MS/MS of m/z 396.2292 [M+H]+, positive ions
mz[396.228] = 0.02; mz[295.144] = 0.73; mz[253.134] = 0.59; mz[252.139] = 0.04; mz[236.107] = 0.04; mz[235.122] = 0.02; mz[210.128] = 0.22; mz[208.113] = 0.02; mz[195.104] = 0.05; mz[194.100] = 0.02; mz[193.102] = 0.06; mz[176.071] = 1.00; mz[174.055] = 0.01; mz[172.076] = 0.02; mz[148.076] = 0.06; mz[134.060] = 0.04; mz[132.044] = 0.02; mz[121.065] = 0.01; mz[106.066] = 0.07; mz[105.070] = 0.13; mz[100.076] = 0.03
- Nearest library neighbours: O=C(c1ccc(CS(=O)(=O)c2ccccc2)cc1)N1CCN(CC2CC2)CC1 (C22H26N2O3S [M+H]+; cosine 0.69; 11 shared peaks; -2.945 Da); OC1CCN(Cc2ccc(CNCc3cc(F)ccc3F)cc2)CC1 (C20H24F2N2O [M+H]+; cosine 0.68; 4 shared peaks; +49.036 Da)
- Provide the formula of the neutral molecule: C23H29N3O3
- Assign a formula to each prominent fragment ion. 295.144 C18H19N2O2+; 253.134 C16H17N2O+; 236.107 C16H14NO+; 210.128 C15H16N+; 176.071 C10H10NO2+; 148.076 C9H10NO+; 106.066 C7H8N+; 105.070 C8H9+
- Functional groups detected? amide; tertiary amine; benzene ring; morpholine
- Top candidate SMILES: O=C(NCc1cccc(CN2CCOC(C)C2)c1)c1ccc(C)c(NC(C)=O)c1
- Which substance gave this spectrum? 3-acetamido-4-methyl-N-({3-[(2-methylmorpholin-4-yl)methyl]phenyl}methyl)benzamide
- Which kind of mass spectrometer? Bruker timsTOF Pro 2
- Energy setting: 40 eV
- Collision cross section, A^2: 187.5
